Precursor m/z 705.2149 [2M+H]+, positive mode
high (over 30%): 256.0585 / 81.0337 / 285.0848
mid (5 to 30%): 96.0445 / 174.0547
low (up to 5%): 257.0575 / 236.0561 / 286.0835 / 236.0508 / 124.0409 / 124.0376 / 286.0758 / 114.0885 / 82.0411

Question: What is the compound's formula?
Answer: C17H15F3N2O3
Question: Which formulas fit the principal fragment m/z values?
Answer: 285.0848 C13H12F3N2O2+, 256.0585 C12H9F3NO2+, 174.0547 C10H8NO2+, 96.0445 C5H6NO+, 81.0337 C5H5O+
Question: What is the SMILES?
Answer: O=C(Nc1cccc(C(F)(F)F)c1)C1CC(=O)N(Cc2ccco2)C1
Question: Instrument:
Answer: Bruker timsTOF Pro 2
Question: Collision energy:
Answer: 60 eV
Question: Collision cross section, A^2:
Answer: 245.2
